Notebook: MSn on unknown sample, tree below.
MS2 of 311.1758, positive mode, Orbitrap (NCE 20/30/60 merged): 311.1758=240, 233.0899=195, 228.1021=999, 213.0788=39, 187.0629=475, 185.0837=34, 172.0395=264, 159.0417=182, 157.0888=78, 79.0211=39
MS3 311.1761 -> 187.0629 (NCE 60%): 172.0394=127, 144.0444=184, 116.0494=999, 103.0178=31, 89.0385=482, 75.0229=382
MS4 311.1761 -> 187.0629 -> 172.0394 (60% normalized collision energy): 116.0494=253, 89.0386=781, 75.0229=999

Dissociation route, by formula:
C19H23N2O2+ -(C8H14N)-> C11H9NO2+ -(CH3)-> C10H6NO2+
{"adduct": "[M+H-H2O]+", "formula": "C19H24N2O3", "smiles": "COc1ccc2c(c1)c(C(=O)NCC(O)C1CC1)c(C)n2C1CC1"}
